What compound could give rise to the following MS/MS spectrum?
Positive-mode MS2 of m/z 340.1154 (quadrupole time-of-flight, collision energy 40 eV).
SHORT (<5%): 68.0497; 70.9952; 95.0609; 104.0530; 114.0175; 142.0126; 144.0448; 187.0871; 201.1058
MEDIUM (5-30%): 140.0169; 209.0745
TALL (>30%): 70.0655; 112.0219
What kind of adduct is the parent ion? [M+H]+. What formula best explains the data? C15H21N3O2S2. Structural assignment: Cc1nc(CC(=O)N2CCCC2C(=O)N2CCSCC2)cs1.
